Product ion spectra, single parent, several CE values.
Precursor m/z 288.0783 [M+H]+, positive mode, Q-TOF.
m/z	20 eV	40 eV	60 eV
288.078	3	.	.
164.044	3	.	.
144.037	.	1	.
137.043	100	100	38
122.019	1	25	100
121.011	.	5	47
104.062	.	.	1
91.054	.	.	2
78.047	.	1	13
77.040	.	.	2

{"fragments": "137.043 C8H9S+, 121.011 C7H5S+", "formula": "C12H12F3N3S", "smiles": "CSc1ccc(CNc2nc(C(F)(F)F)c[nH]2)cc1", "name": "N-{[4-(methylsulfanyl)phenyl]methyl}-4-(trifluoromethyl)-1H-imidazol-2-amine"}
